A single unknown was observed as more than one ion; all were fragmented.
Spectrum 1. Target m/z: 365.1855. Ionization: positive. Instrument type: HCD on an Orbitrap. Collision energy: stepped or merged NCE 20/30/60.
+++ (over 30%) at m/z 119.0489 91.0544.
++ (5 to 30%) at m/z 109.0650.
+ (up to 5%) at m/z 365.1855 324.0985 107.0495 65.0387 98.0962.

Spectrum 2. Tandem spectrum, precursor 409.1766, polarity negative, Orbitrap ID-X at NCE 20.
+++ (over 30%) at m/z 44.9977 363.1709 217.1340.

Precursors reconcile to 364.1782 from 365.1855 as [M+H]+; 364.1784 from 409.1766 as [M+HCOO]-.
- Molecular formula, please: C22H24N2O3
- Interpreted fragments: from the [M+HCOO]- precursor, 363.1709 C22H23N2O3-; 217.1340 C13H17N2O-
- Structure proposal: Cc1ccccc1C(=O)NC1CCN(C(=O)C2COc3ccccc32)CC1
